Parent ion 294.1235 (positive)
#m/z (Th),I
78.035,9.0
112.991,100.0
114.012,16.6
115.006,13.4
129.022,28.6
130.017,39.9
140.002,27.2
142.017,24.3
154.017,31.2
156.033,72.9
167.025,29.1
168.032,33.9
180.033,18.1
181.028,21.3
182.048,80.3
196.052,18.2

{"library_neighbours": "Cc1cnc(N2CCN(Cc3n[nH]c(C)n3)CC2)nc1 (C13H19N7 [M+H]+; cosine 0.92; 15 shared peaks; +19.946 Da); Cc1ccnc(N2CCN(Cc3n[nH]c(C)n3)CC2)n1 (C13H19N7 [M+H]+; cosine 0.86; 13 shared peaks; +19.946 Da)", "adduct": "[M+H]+", "candidate_formulas": "C9H16F5N3O2 (-0.2 ppm), C12H16ClN7 (+2.2 ppm), C12H18F3N3S (-3.9 ppm), C10H12FN9O (+4.6 ppm), C9H19F4N3OS (-7.8 ppm); 28 CHNOPSFCl formulas within 10 ppm", "formula": "C12H16ClN7", "smiles": "Cc1nc(CN2CCN(c3ncc(Cl)cn3)CC2)n[nH]1", "instrument": "Bruker timsTOF Pro 2", "collision_energy": "60 eV", "ccs": "170.3"}
